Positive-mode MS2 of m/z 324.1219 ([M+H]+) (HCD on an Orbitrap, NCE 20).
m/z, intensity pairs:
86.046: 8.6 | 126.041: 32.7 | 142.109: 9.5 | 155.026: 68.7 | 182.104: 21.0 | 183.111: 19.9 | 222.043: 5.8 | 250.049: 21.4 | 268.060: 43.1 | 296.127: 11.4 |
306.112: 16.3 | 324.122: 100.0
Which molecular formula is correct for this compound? C14H18ClN5O2
Deduced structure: n1nn(CCCC)nc1NC(=O)COc1ccc(Cl)cc1C
